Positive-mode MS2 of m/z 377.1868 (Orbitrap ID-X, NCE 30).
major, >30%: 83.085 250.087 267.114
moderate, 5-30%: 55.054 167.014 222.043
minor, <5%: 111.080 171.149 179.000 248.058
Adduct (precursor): [M+H]+. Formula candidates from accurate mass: C20H25FN2O4 (-0.8 ppm), C12H27ClF2N6O3 (-1.6 ppm), C20H28ClF3O (+3.8 ppm); 39 CHNOPSFCl formulas within 5 ppm. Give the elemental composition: C20H25FN2O4. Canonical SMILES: C1CCCCC1C(=O)NC1CCN(C(=O)c2ccc(C(=O)O)cc2F)CC1.
